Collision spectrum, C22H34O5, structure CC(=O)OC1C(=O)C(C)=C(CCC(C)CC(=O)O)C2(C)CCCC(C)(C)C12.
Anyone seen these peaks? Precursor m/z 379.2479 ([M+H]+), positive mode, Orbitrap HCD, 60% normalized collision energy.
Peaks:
Dominant: 135.080 [C9H11O+]; 55.054 [C4H7+]; 149.096 [C10H13O+]; 107.085 [C8H11+]; 105.070 [C8H9+]; 119.085 [C9H11+]; 147.117 [C11H15+]; 93.070 [C7H9+]; 175.112 [C12H15O+]; 69.070 [C5H9+]; 109.101 [C8H13+]; 161.096 [C11H13O+]; 81.070 [C6H9+]; 95.085 [C7H11+]; 121.101 [C9H13+]; 67.054 [C5H7+]
